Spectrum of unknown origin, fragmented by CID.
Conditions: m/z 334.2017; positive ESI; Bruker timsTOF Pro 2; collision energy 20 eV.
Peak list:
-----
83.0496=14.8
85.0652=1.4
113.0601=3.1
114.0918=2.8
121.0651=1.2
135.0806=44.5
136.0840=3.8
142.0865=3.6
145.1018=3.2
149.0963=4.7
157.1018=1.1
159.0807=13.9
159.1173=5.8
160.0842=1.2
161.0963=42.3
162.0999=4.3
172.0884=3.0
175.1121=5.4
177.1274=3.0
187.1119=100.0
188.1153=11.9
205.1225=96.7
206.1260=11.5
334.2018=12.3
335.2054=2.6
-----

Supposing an [M+H]+ ion, M works out to 334.2017 - 1.0073 = 333.1944 Da.
21 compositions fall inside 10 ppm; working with C19H27NO4 (+1.2 ppm; RDBE 7).
So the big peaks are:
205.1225 C13H17O2+, loss of C6H11NO2
187.1119 C13H15O+, loss of C6H13NO3
161.0963 C11H13O+, loss of C8H15NO3
159.1173 C12H15+, loss of C7H13NO4
159.0807 C11H11O+, loss of C8H17NO3
135.0806 C9H11O+, loss of C10H17NO3
83.0496 C5H7O+, loss of C14H21NO3
Pieces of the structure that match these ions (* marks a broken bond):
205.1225 *Cc1ccc(C)cc1OCC1CCOC1
135.0806 *COc1cc(C)ccc1C*
The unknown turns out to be N-({4-methyl-2-[(oxolan-3-yl)methoxy]phenyl}methyl)oxane-4-carboxamide; its formula is C19H27NO4 and its SMILES is Cc1ccc(CNC(=O)C2CCOCC2)c(OCC2CCOC2)c1.
